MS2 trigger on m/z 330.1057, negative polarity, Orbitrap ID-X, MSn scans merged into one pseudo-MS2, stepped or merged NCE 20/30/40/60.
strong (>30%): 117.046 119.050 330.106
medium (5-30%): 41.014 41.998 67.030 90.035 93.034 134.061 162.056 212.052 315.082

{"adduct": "[M-H]-", "formula": "C17H15F2N3O2", "smiles": "CC(NC(=O)c1ccc2cncn2c1)c1cccc(OC(F)F)c1"}
